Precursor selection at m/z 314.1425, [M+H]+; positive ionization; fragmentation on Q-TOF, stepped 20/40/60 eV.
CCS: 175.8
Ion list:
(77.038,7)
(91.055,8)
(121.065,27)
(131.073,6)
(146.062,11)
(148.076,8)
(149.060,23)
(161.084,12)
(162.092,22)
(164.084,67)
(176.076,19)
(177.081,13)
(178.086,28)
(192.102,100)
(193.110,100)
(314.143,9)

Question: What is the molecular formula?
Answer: C15H23NO4S
Question: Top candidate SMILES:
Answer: CCCCS(=O)(=O)N1CCc2cc(OC)c(OC)cc2C1
